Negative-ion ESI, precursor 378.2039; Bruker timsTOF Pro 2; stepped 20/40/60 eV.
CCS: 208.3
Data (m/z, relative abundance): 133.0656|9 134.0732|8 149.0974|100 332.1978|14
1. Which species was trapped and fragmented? [M+HCOO]-
2. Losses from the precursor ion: CH2O2 (formic acid from the adduct) to 332.1978
3. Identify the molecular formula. C18H27N3O3
4. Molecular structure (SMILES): CC1C(=O)NCCN1C(=O)NCCOc1cccc(C(C)(C)C)c1
